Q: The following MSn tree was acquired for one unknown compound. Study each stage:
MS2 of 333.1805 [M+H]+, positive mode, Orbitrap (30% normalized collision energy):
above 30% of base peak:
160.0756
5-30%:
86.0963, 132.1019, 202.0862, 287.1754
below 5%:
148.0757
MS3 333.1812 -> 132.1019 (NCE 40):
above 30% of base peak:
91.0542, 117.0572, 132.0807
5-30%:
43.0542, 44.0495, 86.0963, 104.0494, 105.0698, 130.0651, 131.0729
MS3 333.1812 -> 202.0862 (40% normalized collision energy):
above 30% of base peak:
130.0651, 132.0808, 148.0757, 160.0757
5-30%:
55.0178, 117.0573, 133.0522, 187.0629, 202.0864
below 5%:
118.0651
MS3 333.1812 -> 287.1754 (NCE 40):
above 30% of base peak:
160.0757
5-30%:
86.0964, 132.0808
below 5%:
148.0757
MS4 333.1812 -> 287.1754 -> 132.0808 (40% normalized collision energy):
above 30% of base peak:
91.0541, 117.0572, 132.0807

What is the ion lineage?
C18H25N2O4+ -(C12H11NO2)-> C6H14NO2+
C18H25N2O4+ -(C6H13NO2)-> C12H12NO2+
C18H25N2O4+ -(CH2O2)-> C17H23N2O2+ -(C8H13NO2)-> C9H10N+
formula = C18H24N2O4
smiles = COc1cccc2ccn(CCC(=O)NC(CC(C)C)C(=O)O)c12
